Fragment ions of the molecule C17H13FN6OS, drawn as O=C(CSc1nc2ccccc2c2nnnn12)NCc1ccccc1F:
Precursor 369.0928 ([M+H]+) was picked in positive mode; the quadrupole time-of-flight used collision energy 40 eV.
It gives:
216.024[9], 190.044[2], 188.028[27], 163.033[2], 161.017[36], 152.021[4], 150.025[66], 149.017[9], 144.056[13], 134.007[5], 129.045[2], 109.045[100] [C7H6F+], 83.029[4]
CCS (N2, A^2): 185.2
